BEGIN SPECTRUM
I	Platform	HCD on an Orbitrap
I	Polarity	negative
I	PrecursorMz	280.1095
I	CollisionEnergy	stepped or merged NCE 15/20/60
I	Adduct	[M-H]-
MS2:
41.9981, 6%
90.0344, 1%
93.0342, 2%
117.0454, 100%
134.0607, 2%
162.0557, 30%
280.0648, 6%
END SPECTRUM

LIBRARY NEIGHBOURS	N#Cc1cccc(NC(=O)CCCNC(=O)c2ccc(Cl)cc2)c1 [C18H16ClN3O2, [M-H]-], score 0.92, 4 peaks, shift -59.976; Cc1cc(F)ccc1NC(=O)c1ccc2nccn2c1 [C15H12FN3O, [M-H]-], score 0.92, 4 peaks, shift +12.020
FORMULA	C16H15N3O2
SMILES	N#Cc1ccc(NC(=O)NCC(O)c2ccccc2)cc1
